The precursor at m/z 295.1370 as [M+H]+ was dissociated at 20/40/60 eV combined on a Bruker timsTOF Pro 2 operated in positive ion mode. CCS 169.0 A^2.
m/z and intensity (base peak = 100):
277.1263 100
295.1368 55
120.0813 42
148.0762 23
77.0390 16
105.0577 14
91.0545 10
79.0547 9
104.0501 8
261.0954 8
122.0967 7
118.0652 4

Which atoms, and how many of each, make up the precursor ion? C14H17F2N4O+. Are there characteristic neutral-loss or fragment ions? 77.0390 = phenyl. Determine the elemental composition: C14H16F2N4O. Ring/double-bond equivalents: 8. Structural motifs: amide; aniline nitrogen; benzene ring; pyrazole. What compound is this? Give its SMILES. CN(C)c1cccc(C(=O)Nc2ccn(CC(F)F)n2)c1.
